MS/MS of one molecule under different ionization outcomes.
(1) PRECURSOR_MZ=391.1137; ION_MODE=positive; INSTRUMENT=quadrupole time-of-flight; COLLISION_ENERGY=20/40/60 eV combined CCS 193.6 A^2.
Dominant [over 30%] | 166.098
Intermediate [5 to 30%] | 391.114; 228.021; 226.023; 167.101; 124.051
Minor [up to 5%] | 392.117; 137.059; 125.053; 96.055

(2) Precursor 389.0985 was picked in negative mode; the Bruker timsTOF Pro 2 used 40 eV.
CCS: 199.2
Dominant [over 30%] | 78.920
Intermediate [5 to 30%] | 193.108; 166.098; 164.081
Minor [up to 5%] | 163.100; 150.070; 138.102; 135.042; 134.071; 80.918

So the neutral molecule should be 390.1064 from 391.1137 as [M+H]+, 390.1058 from 389.0985 as [M-H]-.
Neutral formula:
C18H23BrN4O
What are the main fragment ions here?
from the [M-H]- precursor, 193.108 C9H13N4O-, 166.098 C8H12N3O-, 164.081 C8H10N3O-, 138.102 C7H12N3-, 78.920 Br-
Output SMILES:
CCCc1cc(NC(=O)N2CC(Cc3ccccc3Br)C2)n(C)n1
